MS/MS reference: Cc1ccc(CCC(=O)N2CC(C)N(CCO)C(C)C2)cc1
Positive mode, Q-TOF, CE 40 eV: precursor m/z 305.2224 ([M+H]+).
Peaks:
79.054:36 81.070:26 84.081:93 98.097:288 102.092:380 105.070:999 119.086:255 159.150:244 204.138:30 244.170:224 248.165:218
